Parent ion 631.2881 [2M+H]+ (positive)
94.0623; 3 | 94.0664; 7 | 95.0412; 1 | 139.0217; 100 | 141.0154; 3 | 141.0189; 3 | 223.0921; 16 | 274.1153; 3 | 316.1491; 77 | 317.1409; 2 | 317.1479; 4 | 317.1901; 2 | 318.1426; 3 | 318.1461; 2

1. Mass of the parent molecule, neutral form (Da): 315.1405
2. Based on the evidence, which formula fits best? C17H21N3OS
3. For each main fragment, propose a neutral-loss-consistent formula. 316.1491 C17H22N3OS+, 139.0217 C7H7OS+, 94.0664 C6H8N+
4. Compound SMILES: Cc1cc(C(=O)N2CCN(Cc3cccnc3)CC2)c(C)s1
5. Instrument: Bruker timsTOF Pro 2
6. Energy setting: 40 eV
7. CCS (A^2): 262.0
